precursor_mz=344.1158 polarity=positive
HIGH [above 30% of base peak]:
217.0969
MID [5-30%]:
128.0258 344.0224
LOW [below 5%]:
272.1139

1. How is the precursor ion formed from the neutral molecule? [M+H]+
2. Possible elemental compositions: C18H18ClN3O2 (-0.7 ppm), C11H17F4N5OS (-1.4 ppm), C12H18F4N3O2P (+3.6 ppm), C15H19ClFN3O3 (-4.0 ppm); 30 CHNOPSFCl formulas within 5 ppm
3. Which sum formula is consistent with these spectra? C18H18ClN3O2
4. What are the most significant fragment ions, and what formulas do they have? 217.0969 C12H13N2O2+; 128.0258 C6H7ClN+
5. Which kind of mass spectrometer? Orbitrap ID-X
6. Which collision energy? 30% (normalized)
